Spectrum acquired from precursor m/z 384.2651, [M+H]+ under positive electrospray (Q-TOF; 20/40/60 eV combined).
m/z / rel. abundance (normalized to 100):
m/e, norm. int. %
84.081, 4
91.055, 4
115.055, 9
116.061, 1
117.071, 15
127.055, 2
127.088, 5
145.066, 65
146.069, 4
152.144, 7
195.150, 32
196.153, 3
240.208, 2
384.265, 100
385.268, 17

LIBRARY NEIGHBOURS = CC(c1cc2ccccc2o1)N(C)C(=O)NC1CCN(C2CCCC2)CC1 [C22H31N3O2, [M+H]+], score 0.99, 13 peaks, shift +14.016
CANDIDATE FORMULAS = C15H35ClFN7O (+0.7 ppm), C23H33N3O2 (+1.4 ppm), C19H39ClFNO3 (-6.3 ppm); 32 CHNOPSFCl formulas within 10 ppm
FORMULA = C23H33N3O2
FRAGMENTS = 195.150 C11H19N2O+, 145.066 C10H9O+, 117.071 C9H9+
DIAGNOSTIC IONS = 84.081 = tetrahydropyridinium (piperidine type)
SMILES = CCN(C(=O)NC1CCN(C2CCCC2)CC1)C(C)c1cc2ccccc2o1
